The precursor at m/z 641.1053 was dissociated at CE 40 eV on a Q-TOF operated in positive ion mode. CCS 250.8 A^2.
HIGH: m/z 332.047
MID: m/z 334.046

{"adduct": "[2M+Na]+", "formula": "C16H11N3O2S"}
